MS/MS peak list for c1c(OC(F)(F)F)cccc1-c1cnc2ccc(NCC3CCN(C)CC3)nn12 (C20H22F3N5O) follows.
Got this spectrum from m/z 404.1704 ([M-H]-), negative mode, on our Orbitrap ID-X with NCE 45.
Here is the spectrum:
peakList = {278.0535: 100, 84.9901: (21, "CF3O-"), 192.0560: (15, "C12H6N3-"), 404.1689: (9, "C20H21F3N5O-"), 293.0654: (4, "C13H8F3N4O-"), 251.0430: 4}
